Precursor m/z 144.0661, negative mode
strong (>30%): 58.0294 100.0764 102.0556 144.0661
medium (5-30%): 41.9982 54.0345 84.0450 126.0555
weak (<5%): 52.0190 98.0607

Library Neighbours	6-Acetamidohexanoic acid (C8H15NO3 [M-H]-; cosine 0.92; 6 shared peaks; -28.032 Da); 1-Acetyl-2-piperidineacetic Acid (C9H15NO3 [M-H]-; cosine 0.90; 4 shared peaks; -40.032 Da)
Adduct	[M-H]-
Neutral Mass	145.0739
Candidate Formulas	C6H11NO3 (-3.6 ppm)
Formula	C6H11NO3
Fragments	126.0555 C6H8NO2-, 102.0556 C4H8NO2-, 100.0764 C5H10NO-, 98.0607 C5H8NO-, 84.0450 C4H6NO-, 58.0294 C2H4NO-, 54.0345 C3H4N-, 41.9982 CNO-
Class	Amino acids, peptides, and analogues
Groups	carboxylic acid; amide
Smiles	CC(=O)NCCCC(=O)O
Name	4-Acetamidobutyric acid
Main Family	Hominidae
Instrument	Orbitrap ID-X
Collision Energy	NCE 20/30/60 merged
